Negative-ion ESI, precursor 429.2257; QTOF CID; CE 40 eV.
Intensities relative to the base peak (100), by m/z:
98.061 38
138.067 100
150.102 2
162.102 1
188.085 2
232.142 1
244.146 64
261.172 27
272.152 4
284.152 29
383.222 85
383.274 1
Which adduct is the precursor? [M+HCOO]-. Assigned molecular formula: C20H28N6O2. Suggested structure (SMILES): N(CC1CN(C(=O)Cn2cc(C)cn2)CC1c1cncn1C)C(=O)C1(C)CC1.
